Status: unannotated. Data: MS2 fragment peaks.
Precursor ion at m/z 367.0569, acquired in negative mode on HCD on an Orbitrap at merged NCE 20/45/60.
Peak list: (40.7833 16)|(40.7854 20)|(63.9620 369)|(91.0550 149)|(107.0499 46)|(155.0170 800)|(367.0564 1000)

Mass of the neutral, [M-H]- basis: 367.0569 + 1.0073 = 368.0642 Da
Accurate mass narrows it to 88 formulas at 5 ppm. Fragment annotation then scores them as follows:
C10H16N4O9S +1.0 ppm, 97%
C21H17ClO2S +1.1 ppm, 97%
C20H17O3PS +1.6 ppm, 97%
C19H16N2O2S2 -3.1 ppm, 97%
Tie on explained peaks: C19H16N2O2S2 vs C10H16N4O9S. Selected C19H16N2O2S2 at -3.1 ppm, RDBE 13.
Fragment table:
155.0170 C7H7O2S-, loss of C12H8N2S
91.0550 C7H7-, loss of C12H8N2O2S2
63.9620 O2S-, loss of C19H15N2S
Pieces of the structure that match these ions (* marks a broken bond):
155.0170 *S(=O)(=O)c1ccc(C)cc1
91.0550 *c1ccc(C)cc1
In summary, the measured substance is Cc1ccc(S(=O)(=O)Nc2cc(-c3ccc(C#N)s3)ccc2C)cc1, of composition C19H16N2O2S2.
